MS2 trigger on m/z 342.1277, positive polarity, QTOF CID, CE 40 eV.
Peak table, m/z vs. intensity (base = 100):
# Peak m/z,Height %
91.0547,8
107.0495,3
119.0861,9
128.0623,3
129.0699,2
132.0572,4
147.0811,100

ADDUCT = [M+H]+
FORMULA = C18H19N3O2S
SMILES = CN(CCc1ccc2c(c1)CCO2)Cc1nc2ccsc2c(=O)[nH]1
